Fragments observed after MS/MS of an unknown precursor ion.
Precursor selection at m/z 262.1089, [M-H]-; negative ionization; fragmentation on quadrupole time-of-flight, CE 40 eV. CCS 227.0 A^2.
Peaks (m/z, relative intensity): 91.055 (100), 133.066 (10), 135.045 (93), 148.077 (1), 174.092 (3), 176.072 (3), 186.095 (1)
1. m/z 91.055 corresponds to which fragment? C7H7-
2. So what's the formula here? C14H17NO4
3. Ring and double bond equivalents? 7
4. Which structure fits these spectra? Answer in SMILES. Cc1cccc(C(=O)N2CCOC(CC(=O)O)C2)c1
